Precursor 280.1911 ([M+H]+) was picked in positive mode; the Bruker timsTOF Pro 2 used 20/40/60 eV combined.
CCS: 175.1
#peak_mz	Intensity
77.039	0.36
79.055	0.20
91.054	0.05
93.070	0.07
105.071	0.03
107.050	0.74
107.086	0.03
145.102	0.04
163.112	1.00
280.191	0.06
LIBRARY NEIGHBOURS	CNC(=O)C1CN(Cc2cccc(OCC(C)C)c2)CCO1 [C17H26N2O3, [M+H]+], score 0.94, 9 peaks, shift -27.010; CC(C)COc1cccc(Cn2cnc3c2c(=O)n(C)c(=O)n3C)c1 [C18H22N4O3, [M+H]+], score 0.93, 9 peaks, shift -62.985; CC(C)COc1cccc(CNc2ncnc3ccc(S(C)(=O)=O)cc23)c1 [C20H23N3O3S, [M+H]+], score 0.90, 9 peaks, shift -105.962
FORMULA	C16H25NO3
PRECURSOR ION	C16H26NO3+
SMILES	CC(C)COc1cccc(CNC(C(=O)O)C(C)C)c1
NAME	3-methyl-2-({[3-(2-methylpropoxy)phenyl]methyl}amino)butanoic acid
